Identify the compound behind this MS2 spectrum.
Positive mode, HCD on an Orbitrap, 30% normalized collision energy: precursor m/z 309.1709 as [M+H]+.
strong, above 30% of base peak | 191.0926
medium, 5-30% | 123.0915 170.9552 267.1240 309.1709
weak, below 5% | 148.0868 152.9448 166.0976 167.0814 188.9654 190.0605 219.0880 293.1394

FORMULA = C18H20N4O
SMILES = CC(Cc1noc(-c2cnc3n2CCCC3)n1)c1ccccc1
